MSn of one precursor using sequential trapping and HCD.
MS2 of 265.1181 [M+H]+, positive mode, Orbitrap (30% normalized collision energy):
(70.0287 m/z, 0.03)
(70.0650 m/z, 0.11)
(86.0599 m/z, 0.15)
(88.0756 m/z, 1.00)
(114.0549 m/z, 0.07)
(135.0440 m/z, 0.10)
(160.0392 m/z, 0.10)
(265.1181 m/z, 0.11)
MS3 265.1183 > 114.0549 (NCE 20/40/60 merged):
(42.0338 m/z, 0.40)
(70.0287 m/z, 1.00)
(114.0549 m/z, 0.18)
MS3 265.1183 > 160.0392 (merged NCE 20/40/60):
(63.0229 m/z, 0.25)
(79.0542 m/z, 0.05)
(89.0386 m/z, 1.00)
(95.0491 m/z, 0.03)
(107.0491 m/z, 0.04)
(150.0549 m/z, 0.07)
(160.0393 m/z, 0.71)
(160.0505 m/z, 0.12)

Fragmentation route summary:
C13H17N2O4+ -(C8H9NO2)-> C5H8NO2+
C13H17N2O4+ -(C4H11NO2)-> C9H6NO2+
1. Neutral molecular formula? C13H16N2O4
2. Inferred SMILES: O=C(O)c1cccc(CNC(=O)N2CCOCC2)c1
